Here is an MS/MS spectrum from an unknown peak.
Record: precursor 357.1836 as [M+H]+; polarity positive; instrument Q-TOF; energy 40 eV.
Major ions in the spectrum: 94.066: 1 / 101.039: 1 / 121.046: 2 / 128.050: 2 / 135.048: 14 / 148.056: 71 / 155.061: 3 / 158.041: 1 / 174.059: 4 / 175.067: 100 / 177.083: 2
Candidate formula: C18H21FN6O
Substructures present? methoxy, tertiary amine, benzene ring, pyrrolidine, pyrazole, aryl fluoride
Enter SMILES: c1(CN2CC(OC)C(c3cn(C)nn3)C2)ccnn1-c1ccc(F)cc1
